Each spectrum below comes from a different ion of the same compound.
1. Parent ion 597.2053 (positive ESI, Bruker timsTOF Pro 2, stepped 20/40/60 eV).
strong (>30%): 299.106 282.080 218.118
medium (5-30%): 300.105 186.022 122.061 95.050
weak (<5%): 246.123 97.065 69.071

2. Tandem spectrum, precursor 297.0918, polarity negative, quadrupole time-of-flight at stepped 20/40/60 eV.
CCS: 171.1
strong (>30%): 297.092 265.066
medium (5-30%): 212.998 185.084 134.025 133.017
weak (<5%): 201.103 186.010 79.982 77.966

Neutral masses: 298.0990 from 597.2053 as [2M+H]+, 298.0991 from 297.0918 as [M-H]-.
FORMULA	C13H18N2O4S
FRAGMENTS	from the [2M+H]+ precursor, 299.106 C13H19N2O4S+, 282.080 C13H16NO4S+, 218.118 C13H16NO2+, 186.022 C7H8NO3S+, 122.061 C7H8NO+
SMILES	COc1ccc(S(N)(=O)=O)cc1NC(=O)C1CCCC1
